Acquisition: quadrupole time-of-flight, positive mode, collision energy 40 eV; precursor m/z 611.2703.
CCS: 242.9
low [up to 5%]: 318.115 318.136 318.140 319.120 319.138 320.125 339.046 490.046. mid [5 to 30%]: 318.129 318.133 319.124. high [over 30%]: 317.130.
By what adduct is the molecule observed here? [2M+Na]+
Formula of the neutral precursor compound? C15H22N2O2S
Identify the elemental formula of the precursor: C30H44N4NaO4S2+
